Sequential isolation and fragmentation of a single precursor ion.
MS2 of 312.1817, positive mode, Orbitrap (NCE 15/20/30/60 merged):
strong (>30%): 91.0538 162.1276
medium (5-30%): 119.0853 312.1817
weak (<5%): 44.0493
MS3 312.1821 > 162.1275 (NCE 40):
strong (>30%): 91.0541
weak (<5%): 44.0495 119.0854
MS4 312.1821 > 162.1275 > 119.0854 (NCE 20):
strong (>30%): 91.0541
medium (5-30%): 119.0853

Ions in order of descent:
C17H22N5O+ -(C6H6N4O)-> C11H16N+ -(C2H5N)-> C9H11+
{"adduct": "[M+H]+", "formula": "C17H21N5O", "smiles": "CC(CN(C)Cc1nnc2c(=O)n(C)ccn12)c1ccccc1"}
